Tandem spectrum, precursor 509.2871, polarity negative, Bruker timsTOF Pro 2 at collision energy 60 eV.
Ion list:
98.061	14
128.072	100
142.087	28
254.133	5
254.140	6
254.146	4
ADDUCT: [2M-H]-
NEUTRAL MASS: 255.1471
FORMULA: C13H21NO4
SMILES: C1CC1CC(CNC(=O)C1CCCOC1)C(=O)O
